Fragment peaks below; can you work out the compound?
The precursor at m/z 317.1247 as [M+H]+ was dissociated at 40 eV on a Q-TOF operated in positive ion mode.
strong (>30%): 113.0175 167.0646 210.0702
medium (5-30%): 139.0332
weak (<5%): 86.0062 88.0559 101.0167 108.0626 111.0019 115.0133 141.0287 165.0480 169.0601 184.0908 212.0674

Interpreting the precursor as [M+H]+ gives M = 317.1247 - 1.0073, i.e. 316.1174 Da.
Mass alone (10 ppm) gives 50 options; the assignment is C13H18F2N4OS, error +1.5 ppm, RDBE 6.
Diagnostic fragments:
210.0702 C9H12N3OS+, loss of C4H7F2N
108.0626 C4H8F2N+, loss of C9H11N3OS
86.0062 C3H4NS+, loss of C10H15F2N3O
Proposed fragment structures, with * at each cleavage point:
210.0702 *C(=O)NC1CCN(c2nccs2)CC1
108.0626 *NC1CC(F)(F)C1
86.0062 *c1nccs1
Identified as C1(F)(F)CC(NC(=O)NC2CCN(c3nccs3)CC2)C1 (molecular formula C13H18F2N4OS).
